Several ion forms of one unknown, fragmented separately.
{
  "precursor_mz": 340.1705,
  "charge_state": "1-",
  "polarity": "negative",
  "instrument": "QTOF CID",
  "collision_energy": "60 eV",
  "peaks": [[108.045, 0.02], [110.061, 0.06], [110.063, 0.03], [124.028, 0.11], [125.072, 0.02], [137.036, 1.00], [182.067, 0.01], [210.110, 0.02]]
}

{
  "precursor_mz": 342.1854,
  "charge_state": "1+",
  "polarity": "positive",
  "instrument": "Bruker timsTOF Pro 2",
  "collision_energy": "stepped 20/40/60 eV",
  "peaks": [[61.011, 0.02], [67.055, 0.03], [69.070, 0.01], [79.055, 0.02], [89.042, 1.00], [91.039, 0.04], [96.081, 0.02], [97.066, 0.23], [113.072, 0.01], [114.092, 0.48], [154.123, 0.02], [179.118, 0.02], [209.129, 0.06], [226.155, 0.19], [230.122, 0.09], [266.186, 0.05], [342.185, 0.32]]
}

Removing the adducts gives 341.1778 from 340.1705 as [M-H]-, 341.1781 from 342.1854 as [M+H]+.
Q: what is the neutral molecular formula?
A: C16H27N3O3S
Q: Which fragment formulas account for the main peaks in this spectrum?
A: from the [M-H]- precursor, 110.061 C6H8NO-
Q: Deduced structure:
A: CCC(SC)C(=O)NC(c1nc(C(C)C)no1)C1CCOCC1
Q: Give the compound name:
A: 2-(methylsulfanyl)-N-[(oxan-4-yl)[3-(propan-2-yl)-1,2,4-oxadiazol-5-yl]methyl]butanamide
